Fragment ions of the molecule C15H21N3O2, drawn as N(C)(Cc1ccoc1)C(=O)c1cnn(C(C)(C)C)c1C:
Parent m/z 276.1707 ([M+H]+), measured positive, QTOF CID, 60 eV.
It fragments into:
abundant (30-100%): 81.034 [C5H5O+] 109.040 [C5H5N2O+]
less abundant (5-30%): 82.029
low abundance (0-5%): 84.081 [C5H10N+] 122.071 [C6H8N3+]
Collision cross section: 166.7
